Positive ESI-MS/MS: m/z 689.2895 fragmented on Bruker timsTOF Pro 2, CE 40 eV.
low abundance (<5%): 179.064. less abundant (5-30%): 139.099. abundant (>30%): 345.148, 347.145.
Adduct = [2M+H]+
Formula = C18H21ClN4O
Rdbe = 10
Groups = amide, benzene ring, aryl chloride
Smiles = O=C(NCc1nncn1C1CC1)C1(c2cccc(Cl)c2)CCCC1
